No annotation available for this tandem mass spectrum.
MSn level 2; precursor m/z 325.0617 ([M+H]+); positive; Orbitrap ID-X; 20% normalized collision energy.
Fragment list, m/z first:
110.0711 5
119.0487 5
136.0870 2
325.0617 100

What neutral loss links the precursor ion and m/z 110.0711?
C9H7Cl2NO
Top-ranked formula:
C14H14Cl2N4O
Structure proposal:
CC(C(=O)Nc1cc(Cl)ccc1Cl)N1CCn2ccnc21
